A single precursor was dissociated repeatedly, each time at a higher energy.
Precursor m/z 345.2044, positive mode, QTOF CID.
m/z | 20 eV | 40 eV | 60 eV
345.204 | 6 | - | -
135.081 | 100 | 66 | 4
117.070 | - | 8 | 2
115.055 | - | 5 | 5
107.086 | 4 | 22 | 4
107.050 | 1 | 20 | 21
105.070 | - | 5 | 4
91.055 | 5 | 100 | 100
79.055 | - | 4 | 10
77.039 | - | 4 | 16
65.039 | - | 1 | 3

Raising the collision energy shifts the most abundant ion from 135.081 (C9H11O+) to 91.055 (C7H7+).
- Which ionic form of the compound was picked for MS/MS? [M+H]+
- What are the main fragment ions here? 135.081 C9H11O+, 107.086 C8H11+, 107.050 C7H7O+, 91.055 C7H7+, 77.039 C6H5+
- Molecular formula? C17H24N6O2
- SMILES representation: CCOc1ccccc1CN1CCN(C(=O)Cn2cnnn2)C(C)C1
